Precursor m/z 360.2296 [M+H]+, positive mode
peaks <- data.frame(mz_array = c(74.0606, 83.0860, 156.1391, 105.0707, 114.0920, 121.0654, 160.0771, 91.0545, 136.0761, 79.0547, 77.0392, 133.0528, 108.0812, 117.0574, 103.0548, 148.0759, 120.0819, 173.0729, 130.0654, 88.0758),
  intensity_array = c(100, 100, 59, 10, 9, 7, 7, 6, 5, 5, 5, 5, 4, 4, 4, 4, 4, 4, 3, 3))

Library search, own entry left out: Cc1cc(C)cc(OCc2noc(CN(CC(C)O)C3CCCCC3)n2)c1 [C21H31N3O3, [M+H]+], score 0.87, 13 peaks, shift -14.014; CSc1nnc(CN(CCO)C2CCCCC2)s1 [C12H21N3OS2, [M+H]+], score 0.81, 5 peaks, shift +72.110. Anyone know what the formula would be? C20H29N3O3. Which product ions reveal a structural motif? 77.0392 = phenyl. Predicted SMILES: Cc1cc(C)cc(OCc2noc(CN(CCO)C3CCCCC3)n2)c1. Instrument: Bruker timsTOF Pro 2. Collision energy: 60 eV. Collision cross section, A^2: 185.9.
